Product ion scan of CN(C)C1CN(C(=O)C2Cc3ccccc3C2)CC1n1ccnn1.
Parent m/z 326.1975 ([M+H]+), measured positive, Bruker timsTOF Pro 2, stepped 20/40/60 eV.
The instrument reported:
68.050 82 C4H6N+
70.066 35 C4H8N+
81.045 53 C4H5N2+
83.061 34 C4H7N2+
84.081 85 C5H10N+
87.092 33 C4H11N2+
91.055 166 C7H7+
95.061 32 C5H7N2+
108.069 52 C6H8N2+
109.076 72 C6H9N2+
113.108 443 C6H13N2+
115.054 367 C9H7+
117.070 999 C9H9+
182.141 32 C8H16N5+
214.123 48 C14H16NO+
257.165 123 C16H21N2O+
283.168 277
298.192 36
326.198 394 C18H24N5O+
